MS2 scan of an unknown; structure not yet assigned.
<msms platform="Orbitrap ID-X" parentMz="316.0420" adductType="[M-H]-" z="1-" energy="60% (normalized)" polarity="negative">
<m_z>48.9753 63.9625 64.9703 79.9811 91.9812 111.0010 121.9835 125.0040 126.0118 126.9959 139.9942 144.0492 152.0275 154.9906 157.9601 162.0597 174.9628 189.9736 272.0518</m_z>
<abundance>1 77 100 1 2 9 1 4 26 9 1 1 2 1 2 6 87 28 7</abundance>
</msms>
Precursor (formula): C13H15ClNO4S-. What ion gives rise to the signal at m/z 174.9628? C6H4ClO2S-. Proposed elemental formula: C13H16ClNO4S. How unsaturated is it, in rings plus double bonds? 6. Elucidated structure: O=C(O)CC1CCCCN1S(=O)(=O)c1ccc(Cl)cc1.
